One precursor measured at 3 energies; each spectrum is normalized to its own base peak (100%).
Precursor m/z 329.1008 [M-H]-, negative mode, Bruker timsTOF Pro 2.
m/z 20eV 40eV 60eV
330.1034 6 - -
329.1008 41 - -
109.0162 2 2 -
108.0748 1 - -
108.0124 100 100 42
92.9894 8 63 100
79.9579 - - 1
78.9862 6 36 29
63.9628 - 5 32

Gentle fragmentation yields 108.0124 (C2H6NO2S-) as the main ion, while stronger fragmentation makes 92.9894 (CH3NO2S-) the main ion.
Fragments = 108.0124 C2H6NO2S-; 92.9894 CH3NO2S-; 78.9862 CH3O2S-; 63.9628 O2S-
Formula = C14H22N2O3S2
Smiles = CNS(=O)(=O)CC(=O)NCc1cc2c(s1)CCC(C)(C)C2
